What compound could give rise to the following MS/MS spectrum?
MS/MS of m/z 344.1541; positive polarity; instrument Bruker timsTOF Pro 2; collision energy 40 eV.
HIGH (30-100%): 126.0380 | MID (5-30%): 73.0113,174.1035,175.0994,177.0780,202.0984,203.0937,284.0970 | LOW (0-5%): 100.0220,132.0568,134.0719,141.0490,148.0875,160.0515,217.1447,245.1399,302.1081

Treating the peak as [M+H]+ leaves a neutral of 344.1541 - 1.0073 = 343.1468 Da.
Taking C17H21N5OS from the 47 candidates at 10 ppm (+0.4 ppm error, RDBE 10).
With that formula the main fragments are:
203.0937 C10H11N4O+, loss of C7H11NS
177.0780 C8H9N4O+, loss of C9H13NS
175.0994 C9H11N4+, loss of C8H11NOS
174.1035 C10H12N3+, loss of C7H10N2OS
126.0380 C6H8NS+, loss of C11H14N4O
For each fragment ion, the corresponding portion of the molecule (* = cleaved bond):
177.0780 *NC(=O)c1cc(C)nc2c1cnn2*
174.1035 *c1cc(C)nc2c1cnn2C(C)C
126.0380 *C(C)c1ncc(C)s1
Everything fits 6-methyl-N-[1-(5-methyl-1,3-thiazol-2-yl)ethyl]-1-(propan-2-yl)-1H-pyrazolo[3,4-b]pyridine-4-carboxamide, C17H21N5OS, SMILES Cc1cc(C(=O)NC(C)c2ncc(C)s2)c2cnn(C(C)C)c2n1.
Isomeric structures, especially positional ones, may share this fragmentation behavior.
